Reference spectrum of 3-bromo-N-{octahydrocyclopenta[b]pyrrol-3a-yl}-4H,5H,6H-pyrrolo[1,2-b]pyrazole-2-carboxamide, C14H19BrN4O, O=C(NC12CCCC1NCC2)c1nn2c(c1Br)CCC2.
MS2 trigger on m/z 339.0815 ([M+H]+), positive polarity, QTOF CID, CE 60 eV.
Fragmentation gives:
m/z,I(rel),label
77.0387,5,C6H5+
78.0463,5,C6H6+
80.0495,3,C5H6N+
81.0703,7,C6H9+
82.0654,13,C5H8N+
93.0709,2,C7H9+
105.0339,4,C7H5O+
108.0815,3,C7H10N+
110.0971,31,C7H12N+
156.9290,7,
212.9665,100,C7H6BrN2O+
CCS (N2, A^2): 174.6
